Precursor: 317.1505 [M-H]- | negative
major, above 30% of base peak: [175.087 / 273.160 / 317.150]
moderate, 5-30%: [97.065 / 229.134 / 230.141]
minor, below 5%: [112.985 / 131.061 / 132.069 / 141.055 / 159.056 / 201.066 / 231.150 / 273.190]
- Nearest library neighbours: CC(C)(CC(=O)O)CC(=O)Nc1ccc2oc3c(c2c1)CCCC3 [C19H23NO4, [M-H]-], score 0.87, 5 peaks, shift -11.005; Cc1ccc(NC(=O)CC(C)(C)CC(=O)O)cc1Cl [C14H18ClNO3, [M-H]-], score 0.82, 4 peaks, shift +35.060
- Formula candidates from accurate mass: C17H22N2O4 (-0.6 ppm), C14H26ClF3O2 (+1.4 ppm), C12H22F4N2O3 (+3.5 ppm), C10H19FN8O3 (+4.3 ppm); 20 CHNOPSFCl formulas within 5 ppm
- Formula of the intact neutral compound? C17H22N2O4
- What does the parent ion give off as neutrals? CO2 (carbon dioxide) to 273.160
- What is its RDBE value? 8
- Detected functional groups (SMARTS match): carboxylic acid, amide, benzene ring
- Translate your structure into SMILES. CC(=O)N1CCc2cc(NC(=O)CC(C)(C)CC(=O)O)ccc21
- What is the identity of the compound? 5-[(1-acetyl-2,3-dihydro-1H-indol-5-yl)amino]-3,3-dimethyl-5-oxopentanoic acid
- Which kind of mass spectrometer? Orbitrap ID-X
- CE: stepped or merged NCE 20/45/60
